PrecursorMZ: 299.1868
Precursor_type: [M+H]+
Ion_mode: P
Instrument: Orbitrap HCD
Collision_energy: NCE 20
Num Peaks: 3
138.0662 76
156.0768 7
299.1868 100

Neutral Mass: 298.1794
Candidate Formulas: C17H22N4O (+0.5 ppm), C13H27FO6 (+1.2 ppm), C17H30S2 (+2.1 ppm), C9H26N6O3S (+2.7 ppm), C14H23FN4O2 (-3.3 ppm); 7 CHNOPSFCl formulas within 5 ppm
Formula: C17H22N4O
Smiles: C1CCCCN(C(=O)c2nn(CC)nc2C)c2ccccc21
